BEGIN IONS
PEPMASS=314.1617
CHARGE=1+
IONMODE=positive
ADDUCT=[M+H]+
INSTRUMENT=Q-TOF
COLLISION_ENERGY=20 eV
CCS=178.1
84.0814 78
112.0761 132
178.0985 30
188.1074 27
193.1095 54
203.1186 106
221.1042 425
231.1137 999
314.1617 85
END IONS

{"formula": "C16H19N5O2", "rdbe": "10", "smiles": "O=C(Nc1ccccc1)C1CCCN(C(=O)Nc2cn[nH]c2)C1"}
